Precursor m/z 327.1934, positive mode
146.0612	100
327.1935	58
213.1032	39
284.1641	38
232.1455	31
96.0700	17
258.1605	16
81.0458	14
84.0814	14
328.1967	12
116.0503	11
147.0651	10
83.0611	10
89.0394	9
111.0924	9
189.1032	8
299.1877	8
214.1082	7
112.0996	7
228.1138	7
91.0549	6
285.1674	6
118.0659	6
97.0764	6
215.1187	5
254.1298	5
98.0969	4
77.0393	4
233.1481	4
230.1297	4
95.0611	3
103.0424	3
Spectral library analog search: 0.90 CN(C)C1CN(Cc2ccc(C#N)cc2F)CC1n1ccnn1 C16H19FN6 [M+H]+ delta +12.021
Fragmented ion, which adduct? [M+H]+
Monoisotopic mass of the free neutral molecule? 326.1855
Proposed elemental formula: C17H22N6O
Tentative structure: COc1cc(CN2CC(N(C)C)C(n3ccnn3)C2)ccc1C#N
Q: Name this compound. 4-{[(3R,4S)-3-(dimethylamino)-4-(1H-1,2,3-triazol-1-yl)pyrrolidin-1-yl]methyl}-2-methoxybenzonitrile
Which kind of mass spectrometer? Bruker timsTOF Pro 2
CE: 20/40/60 eV combined
CCS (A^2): 185.0
